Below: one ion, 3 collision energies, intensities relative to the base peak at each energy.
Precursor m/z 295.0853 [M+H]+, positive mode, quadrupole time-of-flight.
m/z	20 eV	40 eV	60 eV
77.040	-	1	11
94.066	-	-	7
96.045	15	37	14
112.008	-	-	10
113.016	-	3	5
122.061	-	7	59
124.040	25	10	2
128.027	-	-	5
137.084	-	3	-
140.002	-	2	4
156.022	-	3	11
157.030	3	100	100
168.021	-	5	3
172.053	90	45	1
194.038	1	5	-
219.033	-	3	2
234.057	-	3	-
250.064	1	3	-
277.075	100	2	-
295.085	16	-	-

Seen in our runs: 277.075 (C14H14ClN2O2+) tops the low-energy scan, 157.030 (C10H5O2+) tops the high-energy scan.
FORMULA	C14H15ClN2O3
SMILES	c1(NC(=O)Cc2cc(C)on2)cc(C)c(Cl)cc1OC
